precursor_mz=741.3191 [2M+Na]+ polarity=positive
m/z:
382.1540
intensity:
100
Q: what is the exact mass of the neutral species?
359.1645
Q: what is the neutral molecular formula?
C19H22FN3O3
Which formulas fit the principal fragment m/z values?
382.1540 C19H22FN3NaO3+
Which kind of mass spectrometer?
Bruker timsTOF Pro 2
CE:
60 eV
CCS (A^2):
271.6
